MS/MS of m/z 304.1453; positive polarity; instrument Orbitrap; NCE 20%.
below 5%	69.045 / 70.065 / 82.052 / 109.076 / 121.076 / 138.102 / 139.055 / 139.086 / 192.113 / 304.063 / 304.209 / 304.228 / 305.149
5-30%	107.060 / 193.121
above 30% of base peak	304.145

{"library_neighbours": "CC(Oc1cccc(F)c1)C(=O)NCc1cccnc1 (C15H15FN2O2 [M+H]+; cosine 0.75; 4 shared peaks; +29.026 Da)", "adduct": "[M+H]+", "candidate_formulas": "C16H18FN3O2 (-0.9 ppm), C17H22NO2P (-2.6 ppm), C9H18FN9S (-3.2 ppm); 16 CHNOPSFCl formulas within 5 ppm", "formula": "C16H18FN3O2", "fragments": "193.121 C10H15N3O+; 107.060 C6H7N2+", "smiles": "CC(Oc1ccccc1F)C(=O)N1CC(Cn2ccnc2)C1"}
